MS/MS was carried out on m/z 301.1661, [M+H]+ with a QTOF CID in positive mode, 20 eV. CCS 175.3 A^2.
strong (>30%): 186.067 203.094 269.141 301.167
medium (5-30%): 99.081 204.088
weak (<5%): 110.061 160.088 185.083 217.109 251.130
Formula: C16H20N4O2
Groups: amide; methoxy; benzene ring
Smiles: COCC1(NC(=O)c2nc(C)n(-c3ccccc3)n2)CCC1
